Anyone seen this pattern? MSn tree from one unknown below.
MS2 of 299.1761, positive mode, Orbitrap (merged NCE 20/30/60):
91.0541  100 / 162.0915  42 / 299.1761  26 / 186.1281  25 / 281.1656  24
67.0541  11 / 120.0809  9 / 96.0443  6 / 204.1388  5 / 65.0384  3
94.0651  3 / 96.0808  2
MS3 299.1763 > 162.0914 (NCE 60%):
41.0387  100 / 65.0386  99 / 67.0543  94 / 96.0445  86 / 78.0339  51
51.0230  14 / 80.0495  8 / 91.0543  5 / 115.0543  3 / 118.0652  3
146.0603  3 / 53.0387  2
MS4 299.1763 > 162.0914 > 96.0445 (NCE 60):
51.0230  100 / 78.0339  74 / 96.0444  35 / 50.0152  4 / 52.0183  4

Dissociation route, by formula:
C18H23N2O2+ -(C8H11NO)-> C10H12NO+ -(C5H6)-> C5H6NO+
Q: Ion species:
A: [M+H]+
Q: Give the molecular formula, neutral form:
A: C18H22N2O2
Q: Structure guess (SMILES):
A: O=c1ccccn1CC1(O)CCN(Cc2ccccc2)CC1
